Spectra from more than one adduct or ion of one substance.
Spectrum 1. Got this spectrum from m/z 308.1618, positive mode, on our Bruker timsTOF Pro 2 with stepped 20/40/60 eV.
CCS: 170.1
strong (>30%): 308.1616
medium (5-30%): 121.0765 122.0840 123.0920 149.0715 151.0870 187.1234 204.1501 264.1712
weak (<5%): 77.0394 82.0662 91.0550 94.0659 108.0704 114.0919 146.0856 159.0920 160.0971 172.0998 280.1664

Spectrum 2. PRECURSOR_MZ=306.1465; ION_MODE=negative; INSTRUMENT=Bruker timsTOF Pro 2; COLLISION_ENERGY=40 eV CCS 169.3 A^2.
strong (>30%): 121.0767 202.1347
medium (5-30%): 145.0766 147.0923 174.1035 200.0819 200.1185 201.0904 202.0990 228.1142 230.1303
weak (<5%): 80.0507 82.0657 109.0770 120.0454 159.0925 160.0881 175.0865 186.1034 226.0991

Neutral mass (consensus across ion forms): 307.1545 from 308.1618 as [M+H]+; 307.1538 from 306.1465 as [M-H]-
So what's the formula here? C15H21N3O4. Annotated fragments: from the [M-H]- precursor, 230.1303 C13H16N3O-; 228.1142 C13H14N3O-; 202.1347 C12H16N3-; 200.1185 C12H14N3-; 121.0767 C7H9N2-. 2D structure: O=C(O)C1(COC)CCCN1C(=O)c1cc(C)nnc1CC.
